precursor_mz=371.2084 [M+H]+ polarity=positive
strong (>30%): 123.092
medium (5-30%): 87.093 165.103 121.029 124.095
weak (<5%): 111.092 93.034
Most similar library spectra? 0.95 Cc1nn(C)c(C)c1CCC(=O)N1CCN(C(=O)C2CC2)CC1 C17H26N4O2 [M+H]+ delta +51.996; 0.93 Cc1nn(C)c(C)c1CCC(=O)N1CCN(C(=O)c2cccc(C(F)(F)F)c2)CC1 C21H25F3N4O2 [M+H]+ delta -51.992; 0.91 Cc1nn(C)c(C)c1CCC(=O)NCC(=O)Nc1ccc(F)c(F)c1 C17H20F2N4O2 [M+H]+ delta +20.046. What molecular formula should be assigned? C20H26N4O3. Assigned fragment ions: 165.103 C9H13N2O+; 123.092 C7H11N2+; 87.093 C4H11N2+. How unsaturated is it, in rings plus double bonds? 10. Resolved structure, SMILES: Cc1nn(C)c(C)c1CCC(=O)N1CCN(C(=O)c2ccccc2O)CC1. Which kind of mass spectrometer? Bruker timsTOF Pro 2. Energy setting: 60 eV. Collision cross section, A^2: 175.8.
